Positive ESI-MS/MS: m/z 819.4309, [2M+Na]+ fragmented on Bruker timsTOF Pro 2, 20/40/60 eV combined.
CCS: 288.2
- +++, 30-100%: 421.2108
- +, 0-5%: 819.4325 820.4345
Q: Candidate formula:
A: C23H30N2O4
